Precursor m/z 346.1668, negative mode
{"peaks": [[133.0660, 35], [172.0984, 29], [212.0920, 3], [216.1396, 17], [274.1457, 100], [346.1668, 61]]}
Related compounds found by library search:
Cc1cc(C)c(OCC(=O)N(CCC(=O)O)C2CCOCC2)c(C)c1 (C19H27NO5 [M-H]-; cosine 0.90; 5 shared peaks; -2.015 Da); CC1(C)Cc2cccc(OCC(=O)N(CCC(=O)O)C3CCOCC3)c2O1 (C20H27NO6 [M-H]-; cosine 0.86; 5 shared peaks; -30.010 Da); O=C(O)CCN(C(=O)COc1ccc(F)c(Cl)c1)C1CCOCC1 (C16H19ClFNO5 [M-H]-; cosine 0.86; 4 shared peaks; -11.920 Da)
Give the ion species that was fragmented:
[M-H]-
Deduce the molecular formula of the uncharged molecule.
C19H25NO5
Deduced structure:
O=C(O)CCN(C(=O)COc1ccc2c(c1)CCC2)C1CCOCC1
Instrument:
Bruker timsTOF Pro 2
Collision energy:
20 eV
Collision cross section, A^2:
190.3
